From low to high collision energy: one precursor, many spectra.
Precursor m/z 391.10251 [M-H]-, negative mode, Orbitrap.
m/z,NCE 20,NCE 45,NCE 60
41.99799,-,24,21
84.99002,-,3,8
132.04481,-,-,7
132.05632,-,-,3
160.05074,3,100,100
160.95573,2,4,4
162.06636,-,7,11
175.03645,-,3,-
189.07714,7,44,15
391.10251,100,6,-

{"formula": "C18H15F3N4O3", "smiles": "O=C(Cc1ccc(OC(F)(F)F)cc1)N1CCc2nc3cc[nH]n3c(=O)c2C1"}
